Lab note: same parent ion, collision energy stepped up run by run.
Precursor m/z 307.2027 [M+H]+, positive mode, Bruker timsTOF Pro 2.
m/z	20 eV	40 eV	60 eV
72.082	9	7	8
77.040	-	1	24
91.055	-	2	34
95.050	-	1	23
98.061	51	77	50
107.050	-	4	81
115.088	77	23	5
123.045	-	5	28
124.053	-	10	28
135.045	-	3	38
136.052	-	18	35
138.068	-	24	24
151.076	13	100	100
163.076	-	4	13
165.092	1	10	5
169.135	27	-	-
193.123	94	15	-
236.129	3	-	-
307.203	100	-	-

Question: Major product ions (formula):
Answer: 193.123 C12H17O2+, 169.135 C9H17N2O+, 165.092 C10H13O2+, 163.076 C10H11O2+, 138.068 C8H10O2+, 136.052 C8H8O2+, 135.045 C8H7O2+, 124.053 C7H8O2+
Question: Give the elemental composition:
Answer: C17H26N2O3
Question: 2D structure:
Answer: COc1ccc(C(C)(C)CNC(=O)N2CCCC2)cc1OC
